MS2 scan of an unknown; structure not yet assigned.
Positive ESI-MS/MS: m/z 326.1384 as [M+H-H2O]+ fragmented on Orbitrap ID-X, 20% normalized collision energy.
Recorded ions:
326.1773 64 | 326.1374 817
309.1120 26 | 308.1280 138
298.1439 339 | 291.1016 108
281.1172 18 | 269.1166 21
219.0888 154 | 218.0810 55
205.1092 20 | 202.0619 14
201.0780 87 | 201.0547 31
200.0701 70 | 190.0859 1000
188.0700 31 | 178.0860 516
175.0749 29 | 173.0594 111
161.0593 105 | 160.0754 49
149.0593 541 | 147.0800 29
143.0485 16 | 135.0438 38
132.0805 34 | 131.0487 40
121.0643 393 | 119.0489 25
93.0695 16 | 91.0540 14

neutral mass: 343.1420
precursor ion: C19H20NO4+
fragments: 308.1280 C19H18NO3+, 298.1439 C18H20NO3+, 219.0888 C12H13NO3+, 190.0859 C11H12NO2+, 178.0860 C10H12NO2+, 173.0594 C11H9O2+, 149.0593 C9H9O2+, 121.0643 C8H9O+
neutral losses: H2O (water) to 308.1280, CO (carbon monoxide) to 298.1439
formula: C19H21NO5
rdbe: 10
groups: amide, alcohol, benzene ring
smiles: Cc1ccccc1OCC(=O)NCC(C)(O)c1ccc2c(c1)OCO2
